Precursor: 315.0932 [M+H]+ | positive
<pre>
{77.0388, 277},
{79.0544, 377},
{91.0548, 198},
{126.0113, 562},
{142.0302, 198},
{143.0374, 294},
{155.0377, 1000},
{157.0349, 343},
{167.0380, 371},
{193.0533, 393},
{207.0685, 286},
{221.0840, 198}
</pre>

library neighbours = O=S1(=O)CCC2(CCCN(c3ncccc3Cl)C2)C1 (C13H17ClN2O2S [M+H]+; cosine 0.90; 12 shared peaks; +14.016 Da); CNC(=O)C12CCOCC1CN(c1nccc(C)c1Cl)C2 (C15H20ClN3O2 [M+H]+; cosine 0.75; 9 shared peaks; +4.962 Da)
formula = C14H19ClN2O2S
fragments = 193.0533 C10H10ClN2+, 167.0380 C8H8ClN2+, 155.0377 C7H8ClN2+, 126.0113 C6H5ClN+, 79.0544 C6H7+
groups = sulfone; pyridine; piperidine; aryl chloride
smiles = Cc1ccnc(N2CCCC3(CCS(=O)(=O)C3)C2)c1Cl
instrument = Bruker timsTOF Pro 2
collision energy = 60 eV
ccs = 163.7
